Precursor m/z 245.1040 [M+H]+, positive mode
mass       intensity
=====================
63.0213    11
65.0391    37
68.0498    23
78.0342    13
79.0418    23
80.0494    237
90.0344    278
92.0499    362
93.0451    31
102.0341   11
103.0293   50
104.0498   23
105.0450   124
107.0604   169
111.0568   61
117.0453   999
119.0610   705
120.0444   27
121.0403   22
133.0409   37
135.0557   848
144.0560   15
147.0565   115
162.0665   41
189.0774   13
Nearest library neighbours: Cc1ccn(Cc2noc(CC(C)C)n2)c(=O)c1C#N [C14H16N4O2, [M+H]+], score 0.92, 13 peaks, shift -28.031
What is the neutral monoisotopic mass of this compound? 244.0960
Chemical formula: C12H12N4O2
Top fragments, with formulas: 135.0557 C7H7N2O+; 119.0610 C7H7N2+; 117.0453 C7H5N2+; 107.0604 C6H7N2+; 105.0450 C6H5N2+; 92.0499 C6H6N+; 90.0344 C6H4N+; 80.0494 C5H6N+
What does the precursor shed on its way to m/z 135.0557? C5H6N2O
Q: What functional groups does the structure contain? nitrile, pyridine
What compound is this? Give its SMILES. CCc1nc(Cn2ccc(C)c(C#N)c2=O)no1
Instrument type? Bruker timsTOF Pro 2
Which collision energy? 40 eV
CCS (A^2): 154.0
